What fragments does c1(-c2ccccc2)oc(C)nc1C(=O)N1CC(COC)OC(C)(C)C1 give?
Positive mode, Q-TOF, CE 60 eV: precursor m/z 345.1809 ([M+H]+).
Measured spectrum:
MZ;rel_int %;ion
186.0557;7;C11H8NO2+
158.0607;8;C10H8NO+
130.0656;36;C9H8N+
105.0339;100;
103.0547;37;
77.0388;35;C6H5+
